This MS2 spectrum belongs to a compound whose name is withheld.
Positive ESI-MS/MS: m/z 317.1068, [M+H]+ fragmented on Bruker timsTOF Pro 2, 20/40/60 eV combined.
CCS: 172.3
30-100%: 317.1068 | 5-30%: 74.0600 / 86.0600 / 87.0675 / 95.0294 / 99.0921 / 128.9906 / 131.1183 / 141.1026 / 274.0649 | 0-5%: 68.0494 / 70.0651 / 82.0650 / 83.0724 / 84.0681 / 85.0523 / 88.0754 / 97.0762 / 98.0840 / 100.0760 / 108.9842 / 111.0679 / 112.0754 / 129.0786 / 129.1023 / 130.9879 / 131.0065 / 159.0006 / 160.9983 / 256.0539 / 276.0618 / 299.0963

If [M+H]+ is correct, the neutral compound is 317.1068 - 1.0073 = 316.0995 Da.
Accurate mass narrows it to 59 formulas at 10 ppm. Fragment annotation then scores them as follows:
C14H18ClFN2O3 +1.7 ppm, 84%
C13H18FN2O4P +2.2 ppm, 84%
C12H14F2N4O4 +3.8 ppm, 77%
Coverage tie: C14H18ClFN2O3 and C13H18FN2O4P. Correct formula C14H18ClFN2O3, mass error +1.7 ppm, RDBE 6.
Main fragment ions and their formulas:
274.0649 C12H14ClFNO3+, loss of C2H5N
141.1026 C7H13N2O+, loss of C7H6ClFO2
131.1183 C6H15N2O+, loss of C8H4ClFO2
128.9906 C6H3ClF+, loss of C8H16N2O3
99.0921 C5H11N2+, loss of C9H8ClFO3
95.0294 C6H4F+, loss of C8H15ClN2O3
87.0675 C4H9NO+, loss of C10H10ClFNO2
86.0600 C4H8NO+, loss of C10H11ClFNO2
74.0600 C3H8NO+, loss of C11H11ClFNO2
Fragment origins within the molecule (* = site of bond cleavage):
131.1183 *N1CCN(CCO)CC1
128.9906 *c1ccc(F)cc1Cl
99.0921 *CN1CCN(*)CC1
95.0294 *c1ccc(F)cc1*
So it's O=C(COc1ccc(F)cc1Cl)N1CCN(CCO)CC1, which fits C14H18ClFN2O3.
